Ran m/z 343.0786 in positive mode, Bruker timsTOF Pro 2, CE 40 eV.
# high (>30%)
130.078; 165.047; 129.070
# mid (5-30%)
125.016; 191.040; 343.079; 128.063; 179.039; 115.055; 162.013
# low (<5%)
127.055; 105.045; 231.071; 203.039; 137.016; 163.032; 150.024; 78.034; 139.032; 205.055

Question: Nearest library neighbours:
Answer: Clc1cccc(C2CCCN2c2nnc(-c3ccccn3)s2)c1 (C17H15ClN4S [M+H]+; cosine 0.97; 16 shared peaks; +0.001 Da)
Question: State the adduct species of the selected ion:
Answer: [M+H]+
Question: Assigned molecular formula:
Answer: C17H15ClN4S
Question: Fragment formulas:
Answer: 165.047 C10H10Cl+; 130.078 C10H10+; 129.070 C10H9+; 128.063 C10H8+; 125.016 C7H6Cl+
Question: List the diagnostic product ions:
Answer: 125.016 = chlorobenzyl
Question: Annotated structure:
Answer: Clc1ccc(C2CCCN2c2nnc(-c3ccccn3)s2)cc1
